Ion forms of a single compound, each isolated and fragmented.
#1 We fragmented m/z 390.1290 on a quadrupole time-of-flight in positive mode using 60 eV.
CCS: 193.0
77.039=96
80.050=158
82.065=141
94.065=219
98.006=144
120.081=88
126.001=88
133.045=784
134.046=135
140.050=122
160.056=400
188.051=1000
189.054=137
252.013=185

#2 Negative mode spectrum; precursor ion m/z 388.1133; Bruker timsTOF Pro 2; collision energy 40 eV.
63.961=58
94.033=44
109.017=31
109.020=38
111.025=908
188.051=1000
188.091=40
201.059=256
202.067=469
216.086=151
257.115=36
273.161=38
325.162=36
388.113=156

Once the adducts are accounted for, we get 389.1217 from 390.1290 as [M+H]+; 389.1206 from 388.1133 as [M-H]-.
Question: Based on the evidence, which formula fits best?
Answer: C19H20FN3O3S
Question: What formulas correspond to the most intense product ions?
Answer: from the [M-H]- precursor, 111.025 C6H4FO-; 63.961 O2S-
Question: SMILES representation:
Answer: O=S(=O)(NC12CC3CCC(N3)C1C2)c1cccnc1Oc1ccc(F)cc1
